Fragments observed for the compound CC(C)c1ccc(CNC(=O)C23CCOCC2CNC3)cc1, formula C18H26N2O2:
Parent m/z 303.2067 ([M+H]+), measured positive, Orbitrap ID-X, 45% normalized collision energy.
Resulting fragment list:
67.0540 : 2 C5H7+
68.0493 : 2 C4H6N+
79.0540 : 2 C6H7+
82.0649 : 8 C5H8N+
91.0541 : 4 C7H7+
97.0646 : 13 C6H9O+
105.0697 : 23 C8H9+
108.0807 : 3 C7H10N+
126.0912 : 39 C7H12NO+
131.0856 : 2 C10H11+
133.1012 : 100 C10H13+
154.0863 : 7 C8H12NO2+
